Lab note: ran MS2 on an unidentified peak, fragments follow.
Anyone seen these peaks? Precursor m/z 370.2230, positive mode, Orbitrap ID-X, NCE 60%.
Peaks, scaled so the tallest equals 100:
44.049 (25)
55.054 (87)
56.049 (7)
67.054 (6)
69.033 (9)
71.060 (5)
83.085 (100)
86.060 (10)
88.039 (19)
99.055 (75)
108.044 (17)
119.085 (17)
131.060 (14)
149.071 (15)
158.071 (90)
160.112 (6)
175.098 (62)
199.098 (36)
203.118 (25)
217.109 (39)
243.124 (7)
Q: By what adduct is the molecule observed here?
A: [M+H]+
Q: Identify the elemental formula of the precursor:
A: C20H28N5O2+
Q: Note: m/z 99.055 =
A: C4H7N2O+
Q: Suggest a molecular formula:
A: C20H27N5O2
Q: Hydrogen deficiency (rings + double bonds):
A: 10
Q: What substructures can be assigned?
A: amide; pyridine; imidazole
Q: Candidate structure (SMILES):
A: N(C(=O)C1CCCCC1)C(C)CC(=O)NCc1cccnc1-n1ccnc1
